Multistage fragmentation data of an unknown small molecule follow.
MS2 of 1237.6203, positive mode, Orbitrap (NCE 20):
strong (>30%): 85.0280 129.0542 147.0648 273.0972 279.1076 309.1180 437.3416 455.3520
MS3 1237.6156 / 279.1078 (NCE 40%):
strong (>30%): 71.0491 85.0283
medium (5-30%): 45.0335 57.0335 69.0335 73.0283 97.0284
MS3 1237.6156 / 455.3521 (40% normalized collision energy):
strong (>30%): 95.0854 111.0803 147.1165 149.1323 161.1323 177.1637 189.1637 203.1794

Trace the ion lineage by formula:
C59H97O27+, minus C48H78O19 gives C11H19O8+
Adduct	[M+H]+
Formula	C59H96O27
Class	Lipids and lipid-like molecules / Prenol lipids
Smiles	C12CC=C3C4CC(C)(C)CCC4(C(=O)OC4OC(COC5OC(COC6OC(C)C(O)C(O)C6O)C(O)C(O)C5O)C(O)C(O)C4O)CCC3(C)C1(C)CCC1C(C)(CO)C(OC3OCC(O)C(O)C3OC3OC(CO)C(O)C(O)C3O)CCC12C
Name	Cauloside F
